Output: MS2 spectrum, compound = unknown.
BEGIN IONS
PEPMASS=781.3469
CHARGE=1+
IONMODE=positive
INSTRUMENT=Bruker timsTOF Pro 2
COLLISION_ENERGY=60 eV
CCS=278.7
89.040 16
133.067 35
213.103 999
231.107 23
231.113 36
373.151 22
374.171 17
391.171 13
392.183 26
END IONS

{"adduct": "[2M+H]+", "formula": "C22H22N4O3", "rdbe": "14", "smiles": "O=C(Nc1ccc2c(c1)NC(=O)C(C)O2)c1cc(C(C)C)n(-c2ccccc2)n1"}
